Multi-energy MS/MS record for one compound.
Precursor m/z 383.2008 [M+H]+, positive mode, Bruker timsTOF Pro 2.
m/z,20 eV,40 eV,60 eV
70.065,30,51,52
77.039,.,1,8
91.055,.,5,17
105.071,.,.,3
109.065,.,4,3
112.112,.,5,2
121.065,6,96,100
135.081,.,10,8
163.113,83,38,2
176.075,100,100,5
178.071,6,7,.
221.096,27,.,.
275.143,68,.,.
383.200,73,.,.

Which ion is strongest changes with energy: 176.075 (C7H14NO2S+) at the low end, 121.065 (C8H9O+) at the high end.
FRAGMENTS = 275.143 C12H23N2O3S+, 176.075 C7H14NO2S+, 163.113 C11H15O+, 121.065 C8H9O+, 91.055 C7H7+, 70.065 C4H8N+
FORMULA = C19H30N2O4S
SMILES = CCCS(=O)(=O)N1CCCC1C(=O)NCC(C)(C)c1ccc(OC)cc1
